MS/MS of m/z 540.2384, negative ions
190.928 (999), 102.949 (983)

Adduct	[M+Cl]-
Formula	C28H35N5O4
Instrument	Orbitrap ID-X
Collision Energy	NCE 15/20/60 merged
